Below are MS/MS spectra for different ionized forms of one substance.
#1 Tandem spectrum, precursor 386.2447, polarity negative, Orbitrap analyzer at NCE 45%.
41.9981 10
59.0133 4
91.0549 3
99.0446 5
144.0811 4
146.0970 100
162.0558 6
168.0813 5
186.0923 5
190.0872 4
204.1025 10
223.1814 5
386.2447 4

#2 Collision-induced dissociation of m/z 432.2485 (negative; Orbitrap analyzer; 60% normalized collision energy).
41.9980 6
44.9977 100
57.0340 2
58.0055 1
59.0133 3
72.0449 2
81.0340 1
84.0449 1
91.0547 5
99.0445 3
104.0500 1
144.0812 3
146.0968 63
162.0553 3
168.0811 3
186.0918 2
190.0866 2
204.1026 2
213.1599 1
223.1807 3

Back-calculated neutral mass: 387.2520 from 386.2447 as [M-H]-; 387.2503 from 432.2485 as [M+HCOO]-.
{"formula": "C22H33N3O3", "fragments": "from the [M+HCOO]- precursor, 168.0811 C12H10N-, 146.0968 C10H12N-, 144.0812 C10H10N-, 91.0547 C7H7-, 41.9980 CNO-", "smiles": "CC1OCC(=O)N(Cc2ccccc2)C1C(=O)NC1CC(C)(C)NC(C)(C)C1"}
